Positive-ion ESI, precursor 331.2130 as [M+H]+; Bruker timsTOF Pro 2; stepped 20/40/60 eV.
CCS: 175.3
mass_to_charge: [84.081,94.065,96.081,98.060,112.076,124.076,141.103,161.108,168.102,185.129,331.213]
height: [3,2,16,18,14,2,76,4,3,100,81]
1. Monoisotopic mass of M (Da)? 330.2056
2. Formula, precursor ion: C18H27N4O2+
3. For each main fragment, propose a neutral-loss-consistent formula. 185.129 C9H17N2O2+; 141.103 C7H13N2O+; 112.076 C6H10NO+; 98.060 C5H8NO+; 96.081 C6H10N+
4. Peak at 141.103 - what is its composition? C7H13N2O+
5. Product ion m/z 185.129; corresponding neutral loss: C9H10N2
6. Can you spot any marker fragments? 84.081 = tetrahydropyridinium (piperidine type)
7. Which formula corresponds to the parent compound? C18H26N4O2
8. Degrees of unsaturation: 8
9. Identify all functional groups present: amide, alcohol, tertiary amine, benzene ring, piperidine, imidazole
10. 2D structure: Cc1cc2ncn(CC(O)CN3CCC(C(N)=O)CC3)c2cc1C
